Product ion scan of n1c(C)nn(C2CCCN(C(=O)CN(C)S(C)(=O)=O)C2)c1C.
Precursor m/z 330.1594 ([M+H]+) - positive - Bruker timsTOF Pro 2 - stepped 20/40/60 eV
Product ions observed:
strong (>30%): 330.1594 122.0273 233.0957 84.0810
medium (5-30%): 98.0713 162.0587 112.0764 179.0489 154.1103 153.1028 190.0528
weak (<5%): 124.0233 205.0983
